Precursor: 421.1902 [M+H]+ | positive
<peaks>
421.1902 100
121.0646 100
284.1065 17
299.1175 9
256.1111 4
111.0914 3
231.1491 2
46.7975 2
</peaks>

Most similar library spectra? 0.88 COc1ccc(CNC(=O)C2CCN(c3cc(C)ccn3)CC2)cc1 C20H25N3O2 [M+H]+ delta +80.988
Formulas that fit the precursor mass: C20H28N4O4S (-0.5 ppm), C21H34Cl2O4 (-1.2 ppm), C16H31ClF2N2O6 (-2.3 ppm), C21H29FN4S2 (+2.8 ppm), C13H25FN10O3S (+3.2 ppm); 77 CHNOPSFCl formulas within 5 ppm
Assigned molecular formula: C20H28N4O4S
Precursor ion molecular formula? C20H29N4O4S+
Main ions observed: 299.1175 C12H19N4O3S+; 284.1065 C12H18N3O3S+; 256.1111 C11H18N3O2S+; 121.0646 C8H9O+; 111.0914 C6H11N2+
Substructure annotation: amide; methoxy; sulfonamide; benzene ring; piperidine; imidazole
Which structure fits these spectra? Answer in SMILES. COc1ccccc1CNC(=O)C1CCN(S(=O)(=O)c2cn(C(C)C)cn2)CC1
Assigned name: N-[(2-METHOXYPHENYL)METHYL]-1-{[1-(PROPAN-2-YL)-1H-IMIDAZOL-4-YL]SULFONYL}PIPERIDINE-4-CARBOXAMIDE
Instrument: Orbitrap ID-X
Collision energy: 20% (normalized)
